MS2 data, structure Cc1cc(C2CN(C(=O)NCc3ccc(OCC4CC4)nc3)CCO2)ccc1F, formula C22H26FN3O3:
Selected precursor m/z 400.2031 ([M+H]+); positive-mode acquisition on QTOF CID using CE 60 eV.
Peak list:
Moderate, 5-30%: 105.0456; 108.0454; 123.0612; 146.0538; 152.0875; 196.1141. Major, 30-100%: 133.0406; 151.0513.
CCS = 196.1
